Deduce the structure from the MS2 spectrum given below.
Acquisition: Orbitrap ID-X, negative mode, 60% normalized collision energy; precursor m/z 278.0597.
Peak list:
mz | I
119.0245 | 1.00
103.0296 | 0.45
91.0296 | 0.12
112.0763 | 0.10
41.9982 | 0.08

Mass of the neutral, [M-H]- basis: 278.0597 + 1.0073 = 279.0670 Da
Formula: C12H13N3O3S, -2.8 ppm, RDBE 8 (one of 19 candidates at 5 ppm).
Here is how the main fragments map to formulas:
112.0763 C6H10NO-, loss of C6H2N2O2S
103.0296 C6H3N2-, loss of C6H9NO3S
41.9982 CNO-, loss of C11H12N2O2S; cyanate
Formula C12H13N3O3S - structure c1ncc(C#N)cc1S(=O)(=O)NC(=O)C1CCCC1.
